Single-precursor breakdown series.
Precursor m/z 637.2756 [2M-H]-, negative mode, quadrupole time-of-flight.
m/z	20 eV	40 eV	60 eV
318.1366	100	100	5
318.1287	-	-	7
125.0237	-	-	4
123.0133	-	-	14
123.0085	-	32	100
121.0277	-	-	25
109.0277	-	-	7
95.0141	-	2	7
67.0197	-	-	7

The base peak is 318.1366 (C17H20NO5-) when the collision energy is low and 123.0085 (C6H3O3-) when it is high.
Fragments	318.1366 C17H20NO5-; 123.0085 C6H3O3-; 121.0277 C7H5O2-
Formula	C17H21NO5
Smiles	O=C(C1COc2ccc(O)cc2O1)N1CC(C2CCOCC2)C1
